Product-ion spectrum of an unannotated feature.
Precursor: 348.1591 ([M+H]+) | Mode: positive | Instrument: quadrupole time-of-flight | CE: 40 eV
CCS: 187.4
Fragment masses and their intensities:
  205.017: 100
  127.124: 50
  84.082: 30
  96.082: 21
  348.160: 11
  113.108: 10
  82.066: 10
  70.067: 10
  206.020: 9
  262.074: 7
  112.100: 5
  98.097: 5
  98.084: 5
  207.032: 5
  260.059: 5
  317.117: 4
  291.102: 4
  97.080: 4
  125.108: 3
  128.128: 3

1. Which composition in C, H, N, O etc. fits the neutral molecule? C17H22ClN5O
2. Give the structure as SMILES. CN1CCN(C)C(CNC(=O)c2cc(-c3ccccc3Cl)[nH]n2)C1
